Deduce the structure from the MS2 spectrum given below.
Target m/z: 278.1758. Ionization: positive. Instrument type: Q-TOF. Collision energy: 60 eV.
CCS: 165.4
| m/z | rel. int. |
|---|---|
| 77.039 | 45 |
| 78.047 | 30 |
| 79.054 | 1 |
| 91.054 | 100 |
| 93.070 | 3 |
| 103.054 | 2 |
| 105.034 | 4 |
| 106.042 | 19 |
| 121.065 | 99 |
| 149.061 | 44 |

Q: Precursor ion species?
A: [M+H]+
Q: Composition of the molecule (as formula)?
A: C16H23NO3
Q: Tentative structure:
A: COc1ccc(C(=O)N2CCC(CO)CC2C)c(C)c1
